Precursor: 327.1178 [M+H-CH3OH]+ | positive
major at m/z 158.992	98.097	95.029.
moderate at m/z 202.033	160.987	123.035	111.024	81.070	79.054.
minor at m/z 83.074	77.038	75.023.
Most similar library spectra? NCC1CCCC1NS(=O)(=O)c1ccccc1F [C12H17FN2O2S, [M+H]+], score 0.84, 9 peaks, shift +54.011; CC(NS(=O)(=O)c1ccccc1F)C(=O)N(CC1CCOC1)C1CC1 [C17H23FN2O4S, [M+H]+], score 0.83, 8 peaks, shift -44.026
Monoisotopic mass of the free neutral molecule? 358.1363
Which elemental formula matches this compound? C16H23FN2O4S
What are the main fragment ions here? 202.033 C8H9FNO2S+, 158.992 C6H4FO2S+, 98.097 C6H12N+, 95.029 C6H4F+, 81.070 C6H9+
Does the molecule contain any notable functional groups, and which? amide; methoxy; sulfonamide; benzene ring; aryl fluoride
Any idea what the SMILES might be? COC(C1CC1)C(C)NC(=O)C(C)NS(=O)(=O)c1ccccc1F
Which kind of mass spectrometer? Bruker timsTOF Pro 2
Collision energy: 40 eV
CCS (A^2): 171.5
